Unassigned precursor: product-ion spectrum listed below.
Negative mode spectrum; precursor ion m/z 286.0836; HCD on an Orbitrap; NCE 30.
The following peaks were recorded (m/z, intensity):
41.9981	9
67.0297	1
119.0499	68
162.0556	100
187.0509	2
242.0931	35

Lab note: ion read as [M-H]-, so M = 286.0836 + 1.0073 = 287.0909 Da.
Formula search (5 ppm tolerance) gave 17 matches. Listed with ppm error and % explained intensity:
C14H13N3O4 +0.9 ppm, 100%
C7H19ClN5O3P -1.8 ppm, 100%
C11H14FN3O5 -3.0 ppm, 99%
C9H14ClN7O2 +3.9 ppm, 100%
Tie-break: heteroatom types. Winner C14H13N3O4 (+0.9 ppm, RDBE 10); runner-up C9H14ClN7O2 needs more element kinds.
Proposed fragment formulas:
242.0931 C13H12N3O2-, loss of carbon dioxide (CO2)
162.0556 C9H8NO2-, loss of C5H4N2O2
119.0499 C8H7O-, loss of C6H5N3O3
41.9981 CNO-, loss of C13H12N2O3; cyanate
Likely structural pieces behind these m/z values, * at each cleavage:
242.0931 *Cn1ccc(NC(=O)c2ccc3c(c2)CCO3)n1
162.0556 *NC(=O)c1ccc2c(c1)CCO2
119.0499 *c1ccc2c(c1)CCO2
The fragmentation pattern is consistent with O=C(O)Cn1ccc(NC(=O)c2ccc3c(c2)CCO3)n1, formula C14H13N3O4.
